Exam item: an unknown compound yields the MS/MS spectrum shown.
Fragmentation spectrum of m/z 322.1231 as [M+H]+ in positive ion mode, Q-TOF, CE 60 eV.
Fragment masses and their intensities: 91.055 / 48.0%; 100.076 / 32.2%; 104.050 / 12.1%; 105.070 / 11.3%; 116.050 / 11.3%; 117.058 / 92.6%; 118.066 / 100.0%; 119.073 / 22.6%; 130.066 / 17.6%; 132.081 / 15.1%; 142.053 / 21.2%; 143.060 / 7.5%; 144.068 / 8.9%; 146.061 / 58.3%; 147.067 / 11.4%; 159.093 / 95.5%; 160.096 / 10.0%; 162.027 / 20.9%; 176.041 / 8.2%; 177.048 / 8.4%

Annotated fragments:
159.093 C10H11N2+, 100.076 C5H10NO+, 91.055 C7H7+
What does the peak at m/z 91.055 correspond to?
C7H7+
What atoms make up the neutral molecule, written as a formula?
C15H19N3O3S
Substructures:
amide, benzene ring, imidazole
Structure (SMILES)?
n1(-c2cccc(C)c2)ccnc1S(=O)(=O)CCC(=O)NCC
